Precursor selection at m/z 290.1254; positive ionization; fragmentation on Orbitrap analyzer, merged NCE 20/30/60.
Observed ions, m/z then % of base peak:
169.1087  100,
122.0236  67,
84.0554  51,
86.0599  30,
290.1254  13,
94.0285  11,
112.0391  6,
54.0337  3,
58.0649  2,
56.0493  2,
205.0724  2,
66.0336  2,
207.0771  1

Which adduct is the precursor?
[M+H]+
Product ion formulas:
169.1087 C7H13N4O+, 122.0236 C6H4NO2+, 84.0554 C3H6N3+
Which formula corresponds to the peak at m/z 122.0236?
C6H4NO2+
Empirical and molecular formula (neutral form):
C13H15N5O3
Structure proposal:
Cn1ncnc1C1COCCN1C(=O)c1ccc(=O)[nH]c1
